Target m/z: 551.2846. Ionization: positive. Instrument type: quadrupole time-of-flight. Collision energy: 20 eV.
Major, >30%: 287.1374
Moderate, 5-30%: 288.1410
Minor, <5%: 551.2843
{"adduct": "[2M+Na]+", "formula": "C14H20N2O3", "fragments": "287.1374 C14H20N2NaO3+"}
